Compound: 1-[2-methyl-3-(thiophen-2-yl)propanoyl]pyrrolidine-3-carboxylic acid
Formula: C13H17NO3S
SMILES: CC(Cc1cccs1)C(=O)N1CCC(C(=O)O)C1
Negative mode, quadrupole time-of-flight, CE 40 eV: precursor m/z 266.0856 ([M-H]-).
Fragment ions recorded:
MZ: [125.043, 96.045, 150.094, 109.010, 167.041, 108.044, 134.063, 114.053]
int: [100, 47, 7, 6, 4, 3, 3, 3]
Collision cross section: 175.5
